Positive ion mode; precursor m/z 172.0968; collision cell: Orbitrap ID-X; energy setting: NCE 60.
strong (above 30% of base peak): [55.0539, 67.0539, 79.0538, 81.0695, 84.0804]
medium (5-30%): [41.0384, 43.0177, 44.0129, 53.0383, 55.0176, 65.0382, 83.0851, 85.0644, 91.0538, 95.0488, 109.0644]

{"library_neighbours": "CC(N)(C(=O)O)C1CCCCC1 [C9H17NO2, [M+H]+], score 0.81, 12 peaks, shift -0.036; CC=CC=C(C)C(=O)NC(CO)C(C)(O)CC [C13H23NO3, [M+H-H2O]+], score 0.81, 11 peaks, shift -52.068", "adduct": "[M+H]+", "neutral_mass": "171.0895", "formula": "C8H13NO3", "fragments": "109.0644 C7H9O+, 84.0804 C5H10N+, 81.0695 C6H9+, 79.0538 C6H7+, 67.0539 C5H7+, 55.0539 C4H7+, 53.0383 C4H5+, 44.0129 CH2NO+", "rdbe": "3", "groups": "carboxylic acid, lactam", "name": "3-(2-methyl-5-oxopyrrolidin-2-yl)propanoic acid", "smiles": "CC1(CCC(=O)O)CCC(=O)N1"}
